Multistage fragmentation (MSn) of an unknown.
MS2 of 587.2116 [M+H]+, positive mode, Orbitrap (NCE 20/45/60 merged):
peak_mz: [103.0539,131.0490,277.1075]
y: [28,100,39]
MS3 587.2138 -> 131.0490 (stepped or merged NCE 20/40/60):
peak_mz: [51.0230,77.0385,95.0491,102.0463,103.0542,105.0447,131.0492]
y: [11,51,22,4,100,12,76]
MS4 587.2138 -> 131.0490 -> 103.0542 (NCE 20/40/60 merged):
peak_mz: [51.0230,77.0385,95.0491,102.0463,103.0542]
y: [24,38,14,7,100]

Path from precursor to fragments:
C30H35O12+ -(C21H28O11)-> C9H7O+ -(CO)-> C8H7+
What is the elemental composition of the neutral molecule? C30H34O12
Which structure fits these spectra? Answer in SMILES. CC1OC(OCC2OC(OC(=O)C=Cc3ccccc3)C(O)C(O)C2O)C(O)C(OC(=O)C=Cc2ccccc2)C1O
